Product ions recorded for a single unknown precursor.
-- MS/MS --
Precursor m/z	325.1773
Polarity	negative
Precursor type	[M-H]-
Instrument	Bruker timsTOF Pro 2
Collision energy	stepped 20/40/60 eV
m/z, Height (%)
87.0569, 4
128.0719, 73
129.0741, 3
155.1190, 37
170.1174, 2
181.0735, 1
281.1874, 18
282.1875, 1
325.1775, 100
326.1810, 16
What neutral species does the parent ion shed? CO2 (carbon dioxide) to 281.1874. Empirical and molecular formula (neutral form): C16H26N2O5. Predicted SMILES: CC1CC(C(=O)N(C)CC(=O)N2CCCC(C(=O)O)C2)CCO1. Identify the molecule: 1-{2-[N-methyl-1-(2-methyloxan-4-yl)formamido]acetyl}piperidine-3-carboxylic acid.
